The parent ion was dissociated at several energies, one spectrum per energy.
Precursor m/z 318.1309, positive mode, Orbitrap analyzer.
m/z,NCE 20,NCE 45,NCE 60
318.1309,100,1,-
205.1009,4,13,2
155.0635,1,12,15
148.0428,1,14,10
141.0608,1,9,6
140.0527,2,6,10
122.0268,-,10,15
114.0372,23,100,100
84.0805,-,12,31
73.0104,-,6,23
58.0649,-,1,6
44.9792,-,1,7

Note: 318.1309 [C13H24N3O2S2+] is the top peak at low CE, replaced by 114.0372 [C5H8NS+] once the energy is high.
adduct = [M+H]+
fragments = 205.1009 C8H17N2O2S+, 155.0635 C7H11N2S+, 148.0428 C5H10NO2S+, 140.0527 C7H10NS+, 122.0268 C3H8NO2S+, 114.0372 C5H8NS+, 84.0805 C5H10N+
formula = C13H23N3O2S2
smiles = Cc1nc(C)c(C(C)N(C)S(=O)(=O)N2CCCCC2)s1
name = N-[1-(2,4-dimethyl-1,3-thiazol-5-yl)ethyl]-N-methylpiperidine-1-sulfonamide
